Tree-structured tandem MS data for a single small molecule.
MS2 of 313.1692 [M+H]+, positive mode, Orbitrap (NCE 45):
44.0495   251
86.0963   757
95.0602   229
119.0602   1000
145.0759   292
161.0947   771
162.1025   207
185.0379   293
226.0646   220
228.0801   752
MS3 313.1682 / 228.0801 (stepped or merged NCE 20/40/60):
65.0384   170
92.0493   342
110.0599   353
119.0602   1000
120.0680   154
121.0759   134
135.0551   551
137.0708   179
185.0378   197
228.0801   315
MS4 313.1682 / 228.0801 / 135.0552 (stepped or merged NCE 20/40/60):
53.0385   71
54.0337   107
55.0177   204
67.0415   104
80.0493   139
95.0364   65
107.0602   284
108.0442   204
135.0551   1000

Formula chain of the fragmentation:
C14H25N4O2S+, minus C5H11N gives C9H14N3O2S+
Top-ranked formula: C14H24N4O2S
Annotated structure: CCNS(=O)(=O)c1cccnc1N1CCN(C(C)C)CC1
